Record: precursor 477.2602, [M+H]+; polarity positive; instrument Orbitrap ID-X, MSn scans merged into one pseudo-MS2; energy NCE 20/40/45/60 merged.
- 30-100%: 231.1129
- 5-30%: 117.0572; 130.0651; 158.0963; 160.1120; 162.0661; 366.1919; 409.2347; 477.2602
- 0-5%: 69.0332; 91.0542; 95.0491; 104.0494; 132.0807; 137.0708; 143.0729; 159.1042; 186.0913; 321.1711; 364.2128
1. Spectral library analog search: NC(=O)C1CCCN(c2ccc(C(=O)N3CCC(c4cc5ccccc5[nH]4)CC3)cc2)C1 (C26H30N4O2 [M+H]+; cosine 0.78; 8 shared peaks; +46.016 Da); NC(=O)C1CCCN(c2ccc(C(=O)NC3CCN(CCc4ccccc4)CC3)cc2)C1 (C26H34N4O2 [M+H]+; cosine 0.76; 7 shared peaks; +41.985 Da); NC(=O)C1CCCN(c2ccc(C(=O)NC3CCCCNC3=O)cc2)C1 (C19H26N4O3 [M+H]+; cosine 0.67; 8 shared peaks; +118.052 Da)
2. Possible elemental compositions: C26H32N6O3 (-1.4 ppm), C21H40F4N2OS2 (+2.3 ppm), C26H37FN2O3S (+4.3 ppm); 84 CHNOPSFCl formulas within 5 ppm
3. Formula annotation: C26H32N6O3
4. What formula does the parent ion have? C26H33N6O3+
5. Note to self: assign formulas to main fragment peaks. 409.2347 C22H29N6O2+; 366.1919 C20H24N5O2+; 231.1129 C13H15N2O2+; 162.0661 C8H8N3O+; 160.1120 C11H14N+; 158.0963 C11H12N+; 130.0651 C9H8N+; 117.0572 C8H7N+
6. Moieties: amide; aniline nitrogen; benzene ring; pyridine; piperidine; piperazine
7. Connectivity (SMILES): NC(=O)C1CCCN(c2ccc(C(=O)Nc3ccc(N4CCN(C(=O)C5CC5)CC4)nc3)cc2)C1
